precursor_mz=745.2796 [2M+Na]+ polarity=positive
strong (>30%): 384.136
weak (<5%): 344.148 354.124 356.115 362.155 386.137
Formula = C18H23N3O3S
Instrument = Bruker timsTOF Pro 2
Collision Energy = 20 eV
Ccs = 257.4
